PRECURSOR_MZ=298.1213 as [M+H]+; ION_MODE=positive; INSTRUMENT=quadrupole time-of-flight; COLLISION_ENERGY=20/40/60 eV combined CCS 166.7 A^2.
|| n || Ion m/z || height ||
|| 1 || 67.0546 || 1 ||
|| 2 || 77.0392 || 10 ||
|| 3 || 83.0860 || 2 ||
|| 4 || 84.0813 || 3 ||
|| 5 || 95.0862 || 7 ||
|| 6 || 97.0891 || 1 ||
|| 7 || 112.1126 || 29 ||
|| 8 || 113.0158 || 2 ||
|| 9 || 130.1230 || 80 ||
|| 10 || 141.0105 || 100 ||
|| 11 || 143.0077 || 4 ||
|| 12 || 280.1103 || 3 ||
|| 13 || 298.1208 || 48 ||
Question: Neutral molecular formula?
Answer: C15H20ClNO3
Question: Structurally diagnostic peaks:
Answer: 84.0813 = tetrahydropyridinium (piperidine type), 77.0392 = phenyl
Question: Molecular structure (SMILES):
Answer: CC1CCCN(C(=O)Cc2ccc(O)cc2Cl)C1CO
